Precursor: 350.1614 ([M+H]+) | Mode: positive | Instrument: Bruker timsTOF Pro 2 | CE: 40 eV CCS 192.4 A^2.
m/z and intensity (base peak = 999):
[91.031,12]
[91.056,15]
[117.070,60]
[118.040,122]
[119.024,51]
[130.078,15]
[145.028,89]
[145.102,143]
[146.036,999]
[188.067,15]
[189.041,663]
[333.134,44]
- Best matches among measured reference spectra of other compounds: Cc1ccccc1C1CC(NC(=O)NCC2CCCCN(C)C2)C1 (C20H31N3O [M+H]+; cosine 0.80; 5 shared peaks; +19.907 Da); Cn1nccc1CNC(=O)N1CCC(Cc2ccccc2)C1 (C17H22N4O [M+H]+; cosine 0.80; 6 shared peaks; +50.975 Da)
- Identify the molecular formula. C19H19N5O2
- What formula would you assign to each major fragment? 189.041 C8H5N4O2+, 146.036 C7H4N3O+, 145.102 C11H13+, 118.040 C6H4N3+, 117.070 C9H9+
- Which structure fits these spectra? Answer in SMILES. CC1CC1C(NC(=O)c1ccnc2c(C(N)=O)cnn12)c1ccccc1
- Chemical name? N7-[(2-methylcyclopropyl)(phenyl)methyl]pyrazolo[1,5-a]pyrimidine-3,7-dicarboxamide
